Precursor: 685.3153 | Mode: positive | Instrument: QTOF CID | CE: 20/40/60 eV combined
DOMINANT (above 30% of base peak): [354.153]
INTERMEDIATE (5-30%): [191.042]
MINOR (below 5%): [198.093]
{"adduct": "[2M+Na]+", "precursor_ion": "C32H42N10NaO6+", "formula": "C16H21N5O3", "rdbe": "9", "groups": "imide; nitrile; urea", "smiles": "CC(C)(C)n1cc(C#N)cc1NC(=O)NCCN1C(=O)CCC1=O"}
